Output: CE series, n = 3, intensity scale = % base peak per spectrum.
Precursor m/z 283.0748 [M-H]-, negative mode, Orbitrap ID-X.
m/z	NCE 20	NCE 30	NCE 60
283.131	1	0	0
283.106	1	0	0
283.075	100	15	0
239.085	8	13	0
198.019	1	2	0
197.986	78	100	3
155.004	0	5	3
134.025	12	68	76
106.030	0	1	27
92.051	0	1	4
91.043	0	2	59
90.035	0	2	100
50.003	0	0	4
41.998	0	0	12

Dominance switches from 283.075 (C12H15N2O4S-) to 90.035 (C6H4N-) across the collision energy range.
Annotate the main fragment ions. 239.085 C11H15N2O2S-; 197.986 C7H4NO4S-; 134.025 C7H4NO2-; 106.030 C6H4NO-; 91.043 C6H5N-; 90.035 C6H4N-
What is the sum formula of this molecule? C12H16N2O4S
Inferred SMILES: O=C(O)c1ccccc1NS(=O)(=O)N1CCCCC1
